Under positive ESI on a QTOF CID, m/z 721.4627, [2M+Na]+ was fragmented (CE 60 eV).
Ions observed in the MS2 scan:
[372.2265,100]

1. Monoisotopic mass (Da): 349.2365
2. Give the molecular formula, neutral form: C19H31N3O3
3. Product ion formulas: 372.2265 C19H31N3NaO3+
